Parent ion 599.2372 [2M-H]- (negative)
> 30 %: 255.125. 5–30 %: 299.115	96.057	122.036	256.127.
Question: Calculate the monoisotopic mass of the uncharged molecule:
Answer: 300.1222
Question: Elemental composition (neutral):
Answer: C15H16N4O3
Question: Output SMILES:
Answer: Cc1n[nH]c(CC(=O)N2CCc3ccccc3C2C(=O)O)n1
Question: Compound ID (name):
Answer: 2-[2-(3-methyl-1H-1,2,4-triazol-5-yl)acetyl]-1,2,3,4-tetrahydroisoquinoline-1-carboxylic acid
Question: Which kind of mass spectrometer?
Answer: Bruker timsTOF Pro 2
Question: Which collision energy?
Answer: stepped 20/40/60 eV
Question: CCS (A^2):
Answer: 237.6
